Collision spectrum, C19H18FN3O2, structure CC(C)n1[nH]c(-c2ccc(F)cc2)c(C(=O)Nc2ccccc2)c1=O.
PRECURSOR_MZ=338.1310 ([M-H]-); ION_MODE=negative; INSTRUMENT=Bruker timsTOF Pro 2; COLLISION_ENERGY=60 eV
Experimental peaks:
<peaks>
92.0513=60
95.0305=15
99.0239=2
119.0298=57
121.0460=56
135.0354=3
149.0405=6
176.0392=39
177.0470=100
189.0468=14
203.0264=9
203.0627=8
219.0941=3
</peaks>
